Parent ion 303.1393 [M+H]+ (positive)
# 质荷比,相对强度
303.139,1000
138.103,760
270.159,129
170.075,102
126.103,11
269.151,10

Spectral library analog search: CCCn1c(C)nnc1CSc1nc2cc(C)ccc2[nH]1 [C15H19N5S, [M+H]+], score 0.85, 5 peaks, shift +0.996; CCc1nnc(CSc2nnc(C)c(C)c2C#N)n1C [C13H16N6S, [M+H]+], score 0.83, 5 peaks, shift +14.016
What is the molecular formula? C14H18N6S
Give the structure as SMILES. C(Sc1nnc(C)c(C)c1C#N)c1nnc(C(C)C)n1C
Which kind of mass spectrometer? Bruker timsTOF Pro 2
CE: 20 eV
CCS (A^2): 172.8
